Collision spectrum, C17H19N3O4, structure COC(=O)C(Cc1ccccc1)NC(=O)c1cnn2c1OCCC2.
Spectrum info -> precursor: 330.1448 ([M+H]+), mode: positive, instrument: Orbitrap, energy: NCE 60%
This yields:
large (>30%) at m/z 123.0186 [C5H3N2O2+]	151.0501 [C7H7N2O2+].
medium (5-30%) at m/z 55.0288 [C2H3N2+].
